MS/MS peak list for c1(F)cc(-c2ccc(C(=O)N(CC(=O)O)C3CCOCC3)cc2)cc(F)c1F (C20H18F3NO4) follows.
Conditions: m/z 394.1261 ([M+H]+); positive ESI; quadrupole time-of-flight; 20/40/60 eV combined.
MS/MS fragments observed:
above 30% of base peak: 207.042 / 235.037
5-30%: 187.036 / 206.034
below 5%: 114.092
